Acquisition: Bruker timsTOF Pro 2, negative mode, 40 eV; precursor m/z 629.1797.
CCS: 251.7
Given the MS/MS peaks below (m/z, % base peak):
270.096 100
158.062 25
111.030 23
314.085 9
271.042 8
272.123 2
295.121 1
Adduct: [2M-H]-
Formula: C17H17NO3S
Smiles: CC(C(=O)NC1CC(C(=O)O)c2ccccc21)c1cccs1
Name: 3-[2-(thiophen-2-yl)propanamido]-2,3-dihydro-1H-indene-1-carboxylic acid
